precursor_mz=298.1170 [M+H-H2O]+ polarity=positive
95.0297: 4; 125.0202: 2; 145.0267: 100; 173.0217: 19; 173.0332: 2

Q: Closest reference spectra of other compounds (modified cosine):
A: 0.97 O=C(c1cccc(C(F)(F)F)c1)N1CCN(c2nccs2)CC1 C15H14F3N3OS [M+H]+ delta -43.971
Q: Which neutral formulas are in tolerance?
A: C16H20ClF2NO (+0.4 ppm), C9H22FN5O2S2 (+1.2 ppm), C14H16F3N3O2 (+2.6 ppm), C13H18FN3O5 (-8.8 ppm); 43 CHNOPSFCl formulas within 10 ppm
Q: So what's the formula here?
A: C14H16F3N3O2
Q: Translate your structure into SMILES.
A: CCNC(=O)N1CCNC(=O)C1c1ccccc1C(F)(F)F
Q: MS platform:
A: Bruker timsTOF Pro 2
Q: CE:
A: 60 eV
Q: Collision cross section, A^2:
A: 173.2
